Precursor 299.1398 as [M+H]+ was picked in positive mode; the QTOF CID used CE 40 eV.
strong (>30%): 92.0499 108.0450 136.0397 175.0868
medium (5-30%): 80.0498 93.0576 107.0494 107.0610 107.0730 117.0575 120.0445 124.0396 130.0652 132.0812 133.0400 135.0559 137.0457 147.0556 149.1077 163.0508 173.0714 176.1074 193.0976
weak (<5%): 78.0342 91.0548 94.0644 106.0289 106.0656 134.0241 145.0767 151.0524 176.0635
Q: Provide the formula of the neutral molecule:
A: C17H18N2O3
Q: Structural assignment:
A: CC1CN(Cc2ncccc2C(=O)O)Cc2ccccc2O1
Q: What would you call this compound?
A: 2-[(2-methyl-2,3,4,5-tetrahydro-1,4-benzoxazepin-4-yl)methyl]pyridine-3-carboxylic acid
